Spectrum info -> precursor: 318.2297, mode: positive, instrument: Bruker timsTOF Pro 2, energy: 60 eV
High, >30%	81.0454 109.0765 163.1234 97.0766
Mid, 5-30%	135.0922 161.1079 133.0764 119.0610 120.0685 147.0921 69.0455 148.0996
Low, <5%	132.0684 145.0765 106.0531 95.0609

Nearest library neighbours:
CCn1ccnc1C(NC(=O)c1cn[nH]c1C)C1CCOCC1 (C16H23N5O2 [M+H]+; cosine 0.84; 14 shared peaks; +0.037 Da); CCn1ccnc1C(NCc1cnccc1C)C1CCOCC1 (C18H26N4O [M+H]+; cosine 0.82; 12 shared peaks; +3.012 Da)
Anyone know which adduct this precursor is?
[M+H]+
So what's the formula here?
C17H27N5O
Write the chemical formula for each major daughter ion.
163.1234 C10H15N2+; 135.0922 C8H11N2+; 109.0765 C6H9N2+; 97.0766 C5H9N2+; 81.0454 C4H5N2+
Resolved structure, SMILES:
CCn1cc(CNC(c2nccn2CC)C2CCOCC2)cn1
Identity:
[(1-ethyl-1H-imidazol-2-yl)(oxan-4-yl)methyl][(1-ethyl-1H-pyrazol-4-yl)methyl]amine
